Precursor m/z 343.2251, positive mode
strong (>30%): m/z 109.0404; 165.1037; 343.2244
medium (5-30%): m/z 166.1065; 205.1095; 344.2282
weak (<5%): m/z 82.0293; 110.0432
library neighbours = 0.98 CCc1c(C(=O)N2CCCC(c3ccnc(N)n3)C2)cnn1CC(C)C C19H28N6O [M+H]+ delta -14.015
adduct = [M+H]+
neutral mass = 342.2168
candidate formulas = C17H31ClN4O (-2.4 ppm), C18H26N6O (+3.0 ppm), C10H30N8O3S (+4.9 ppm), C17H30N2O5 (+6.9 ppm), C11H31N6O4P (+9.9 ppm); 25 CHNOPSFCl formulas within 10 ppm
formula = C18H26N6O
smiles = CCCCn1ncc(C(=O)N2CCCC(c3ccnc(N)n3)C2)c1C
instrument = Bruker timsTOF Pro 2
collision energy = stepped 20/40/60 eV
ccs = 185.1
